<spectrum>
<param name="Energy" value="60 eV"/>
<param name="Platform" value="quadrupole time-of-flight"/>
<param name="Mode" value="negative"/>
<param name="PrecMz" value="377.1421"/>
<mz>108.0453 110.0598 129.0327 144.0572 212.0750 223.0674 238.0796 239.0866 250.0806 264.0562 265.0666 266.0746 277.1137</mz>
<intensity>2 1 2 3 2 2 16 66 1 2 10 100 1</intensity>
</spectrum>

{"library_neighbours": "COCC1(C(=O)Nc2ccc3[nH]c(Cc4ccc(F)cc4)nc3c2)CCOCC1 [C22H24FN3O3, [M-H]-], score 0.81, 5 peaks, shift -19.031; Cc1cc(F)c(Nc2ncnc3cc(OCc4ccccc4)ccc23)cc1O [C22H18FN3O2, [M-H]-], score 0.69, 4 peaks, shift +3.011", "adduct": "[M-H]-", "candidate_formulas": "C21H19FN4O2 (+0.5 ppm), C14H19FN10S (-1.4 ppm), C9H22F3N8O3P (-2.9 ppm), C22H28Cl2O (-6.2 ppm), C17H23N4O4P (+9.7 ppm); 112 CHNOPSFCl formulas within 10 ppm", "formula": "C21H19FN4O2", "precursor_ion": "C21H18FN4O2-", "fragments": "266.0746 C15H9FN3O-; 238.0796 C14H9FN3-; 144.0572 C8H6N3-", "smiles": "N#CC1(C(=O)Nc2ccc3[nH]c(Cc4ccc(F)cc4)nc3c2)CCOCC1"}
